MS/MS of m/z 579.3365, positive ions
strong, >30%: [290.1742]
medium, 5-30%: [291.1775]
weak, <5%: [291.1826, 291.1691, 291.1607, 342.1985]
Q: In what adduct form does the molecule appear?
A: [2M+H]+
Q: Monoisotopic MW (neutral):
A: 289.1651
Q: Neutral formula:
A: C13H19N7O
Q: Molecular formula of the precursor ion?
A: C26H39N14O2+
Q: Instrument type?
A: Bruker timsTOF Pro 2
Q: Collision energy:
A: 20 eV
Q: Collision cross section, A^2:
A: 247.3
